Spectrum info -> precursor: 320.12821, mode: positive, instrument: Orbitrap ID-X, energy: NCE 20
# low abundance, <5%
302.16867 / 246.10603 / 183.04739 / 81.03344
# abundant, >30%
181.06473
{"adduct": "[M+H]+", "neutral_mass": "319.1208", "candidate_formulas": "C11H19FN5O3P (-0.1 ppm), C20H17NO3 (+0.3 ppm), C9H22FN3O6S (-1.3 ppm), C8H17F4N7S (+2.2 ppm), C9H20ClF2N5O3 (-4.2 ppm); 24 CHNOPSFCl formulas within 5 ppm", "formula": "C20H17NO3", "fragments": "181.06473 C13H9O+", "groups": "amide, benzene ring, furan", "name": "N-(furan-2-ylmethyl)-2-(9H-xanthen-9-yl)acetamide", "smiles": "O=C(CC1c2ccccc2Oc2ccccc21)NCc1ccco1"}
